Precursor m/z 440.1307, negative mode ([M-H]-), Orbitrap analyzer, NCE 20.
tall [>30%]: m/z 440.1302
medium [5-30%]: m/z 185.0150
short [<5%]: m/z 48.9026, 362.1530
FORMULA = C19H27N3O5S2
NAME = Dofetilide
SMILES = CN(CCOc1ccc(NS(C)(=O)=O)cc1)CCc1ccc(NS(C)(=O)=O)cc1
